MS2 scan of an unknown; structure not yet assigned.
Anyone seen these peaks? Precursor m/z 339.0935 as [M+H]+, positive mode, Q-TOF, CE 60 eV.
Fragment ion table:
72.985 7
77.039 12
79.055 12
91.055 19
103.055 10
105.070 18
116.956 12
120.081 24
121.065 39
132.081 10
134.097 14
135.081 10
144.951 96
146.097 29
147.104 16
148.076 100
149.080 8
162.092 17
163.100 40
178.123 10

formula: C16H19ClN2O2S
smiles: COc1ccc(C(CN(C)C)NC(=O)c2sccc2Cl)cc1
name: 3-chloro-N-[2-(dimethylamino)-1-(4-methoxyphenyl)ethyl]thiophene-2-carboxamide
